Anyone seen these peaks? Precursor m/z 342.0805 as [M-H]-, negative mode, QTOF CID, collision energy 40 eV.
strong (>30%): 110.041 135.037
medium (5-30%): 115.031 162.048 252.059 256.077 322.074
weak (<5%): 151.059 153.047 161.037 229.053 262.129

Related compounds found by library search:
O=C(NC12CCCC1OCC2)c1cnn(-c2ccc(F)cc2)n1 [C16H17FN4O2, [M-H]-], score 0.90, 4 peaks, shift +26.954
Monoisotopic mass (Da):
343.0881
Which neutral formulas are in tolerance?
C16H11F2N5O2 (-0.9 ppm), C19H13N5S (-4.1 ppm), C8H16ClF2N9S (-8.2 ppm); 82 CHNOPSFCl formulas within 10 ppm
Formula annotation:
C16H11F2N5O2
Which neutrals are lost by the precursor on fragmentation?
FH (hydrogen fluoride) to 322.074
Candidate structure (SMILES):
NC(=O)c1ccc(NC(=O)c2cnn(-c3ccc(F)cc3)n2)c(F)c1
Compound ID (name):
N-(4-carbamoyl-2-fluorophenyl)-2-(4-fluorophenyl)-2H-1,2,3-triazole-4-carboxamide
